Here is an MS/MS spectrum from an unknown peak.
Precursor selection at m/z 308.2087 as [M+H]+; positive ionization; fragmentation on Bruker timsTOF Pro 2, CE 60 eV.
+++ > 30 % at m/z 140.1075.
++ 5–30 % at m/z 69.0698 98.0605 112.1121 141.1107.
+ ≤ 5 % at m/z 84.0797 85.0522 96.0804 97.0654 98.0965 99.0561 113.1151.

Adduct [M+H]+ -> M = 308.2087 - 1.0073 = 307.2014 Da
Elemental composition C15H25N5O2 (+1.9 ppm, RDBE 6), picked from 10 formulas within 10 ppm.
Interpreting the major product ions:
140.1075 C8H14NO+, loss of C7H12N4O
112.1121 C7H14N+, loss of C8H12N4O2
98.0605 C5H8NO+, loss of C10H18N4O
96.0804 C6H10N+, loss of C9H16N4O2
69.0698 C5H9+, loss of C10H17N5O2
Fragments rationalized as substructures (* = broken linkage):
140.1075 *CCN1CCCCCC1=O
69.0698 *CCCCC*
Output: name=3-[1-(1H-imidazol-1-yl)propan-2-yl]-1-[2-(2-oxoazepan-1-yl)ethyl]urea; formula=C15H25N5O2; smiles=CC(Cn1ccnc1)NC(=O)NCCN1CCCCCC1=O
